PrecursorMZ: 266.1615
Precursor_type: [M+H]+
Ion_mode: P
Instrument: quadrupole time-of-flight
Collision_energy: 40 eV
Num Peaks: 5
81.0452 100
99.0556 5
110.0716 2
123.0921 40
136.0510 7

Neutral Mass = 265.1539
Formula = C12H19N5O2
Smiles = CC(C)n1ccc(CNC(=O)C2CN(C)C(=O)N2)n1
Name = 1-methyl-2-oxo-N-{[1-(propan-2-yl)-1H-pyrazol-3-yl]methyl}imidazolidine-4-carboxamide
